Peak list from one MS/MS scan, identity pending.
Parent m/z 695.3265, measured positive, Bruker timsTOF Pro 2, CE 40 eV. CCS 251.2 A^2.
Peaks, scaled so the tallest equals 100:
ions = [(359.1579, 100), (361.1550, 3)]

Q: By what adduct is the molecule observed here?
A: [2M+Na]+
Q: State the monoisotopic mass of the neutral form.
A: 336.1685
Q: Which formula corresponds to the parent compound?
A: C17H24N2O5
Q: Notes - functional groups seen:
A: carboxylic acid; lactam; methoxy; tertiary amine; benzene ring
Q: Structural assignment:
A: N1(c2cc(OC)cc(OC)c2)CCC(N(CCC)CC(=O)O)C1=O
